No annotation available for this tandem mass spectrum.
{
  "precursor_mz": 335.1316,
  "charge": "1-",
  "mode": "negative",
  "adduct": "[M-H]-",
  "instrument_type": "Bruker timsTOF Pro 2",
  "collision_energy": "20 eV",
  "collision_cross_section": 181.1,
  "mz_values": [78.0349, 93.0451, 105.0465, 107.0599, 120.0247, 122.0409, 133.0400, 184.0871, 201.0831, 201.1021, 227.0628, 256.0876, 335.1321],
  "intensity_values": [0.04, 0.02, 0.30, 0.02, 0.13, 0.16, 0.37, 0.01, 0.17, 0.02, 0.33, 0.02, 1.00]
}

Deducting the [M-H]- adduct from the precursor gives 335.1316 + 1.0073 = 336.1389 Da.
Elemental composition C19H17FN4O (+0.7 ppm, RDBE 13), picked from 58 formulas within 10 ppm.
With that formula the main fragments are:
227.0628 C13H8FN2O-, loss of C6H8N2
201.0831 C12H10FN2-, loss of C7H6N2O
133.0400 C7H5N2O-, loss of C12H11FN2
122.0409 C7H5FN-, loss of C12H11N3O
120.0247 C7H3FN-, loss of C12H13N3O
The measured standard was 1-[(4-fluorophenyl)(pyridin-4-yl)methyl]-3-[(pyridin-3-yl)methyl]urea (C19H17FN4O), SMILES c1cc(F)ccc1C(NC(=O)NCc1cccnc1)c1ccncc1.
Stereo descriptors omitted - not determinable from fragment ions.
